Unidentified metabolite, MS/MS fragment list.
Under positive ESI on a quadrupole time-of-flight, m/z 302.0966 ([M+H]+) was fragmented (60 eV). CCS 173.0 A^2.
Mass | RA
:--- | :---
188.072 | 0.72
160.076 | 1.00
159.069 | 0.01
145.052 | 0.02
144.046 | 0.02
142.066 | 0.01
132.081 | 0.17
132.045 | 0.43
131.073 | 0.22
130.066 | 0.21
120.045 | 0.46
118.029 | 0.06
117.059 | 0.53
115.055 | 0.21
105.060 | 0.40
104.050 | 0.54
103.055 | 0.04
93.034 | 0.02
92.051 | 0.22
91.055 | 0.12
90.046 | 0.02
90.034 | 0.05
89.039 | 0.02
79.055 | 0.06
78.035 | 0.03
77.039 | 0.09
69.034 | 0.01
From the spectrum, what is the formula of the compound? C15H15N3O2S. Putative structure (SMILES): Cc1cnc(NC(=O)c2ccc(N3CCCC3=O)cc2)s1. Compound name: N-(5-methyl-1,3-thiazol-2-yl)-4-(2-oxopyrrolidin-1-yl)benzamide.
